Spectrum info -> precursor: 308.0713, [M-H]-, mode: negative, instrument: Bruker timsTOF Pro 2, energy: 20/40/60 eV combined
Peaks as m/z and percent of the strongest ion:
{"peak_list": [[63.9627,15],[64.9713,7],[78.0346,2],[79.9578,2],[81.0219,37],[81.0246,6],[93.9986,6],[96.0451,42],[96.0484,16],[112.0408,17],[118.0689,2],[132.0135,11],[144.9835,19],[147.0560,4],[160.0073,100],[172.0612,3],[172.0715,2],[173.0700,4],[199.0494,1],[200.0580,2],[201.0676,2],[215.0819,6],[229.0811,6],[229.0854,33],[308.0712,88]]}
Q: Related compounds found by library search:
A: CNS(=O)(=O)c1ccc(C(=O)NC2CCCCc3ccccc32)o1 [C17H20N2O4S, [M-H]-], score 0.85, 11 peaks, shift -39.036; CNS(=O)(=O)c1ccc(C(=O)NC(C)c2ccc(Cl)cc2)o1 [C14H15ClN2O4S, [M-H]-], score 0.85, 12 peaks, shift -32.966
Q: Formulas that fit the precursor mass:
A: C13H15N3O4S (+0.8 ppm), C10H16FN3O5S (-2.9 ppm), C16H11F4NO (+2.9 ppm), C12H18F2NO2PS (+7.1 ppm), C11H14F3N3O2S (+8.7 ppm); 56 CHNOPSFCl formulas within 10 ppm
Q: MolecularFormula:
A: C13H15N3O4S
Q: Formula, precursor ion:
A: C13H14N3O4S-
Q: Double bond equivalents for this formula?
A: 8
Q: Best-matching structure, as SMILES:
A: CNS(=O)(=O)c1ccc(C(=O)NC(C)c2ccccn2)o1
Q: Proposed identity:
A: 5-(methylsulfamoyl)-N-[1-(pyridin-2-yl)ethyl]furan-2-carboxamide
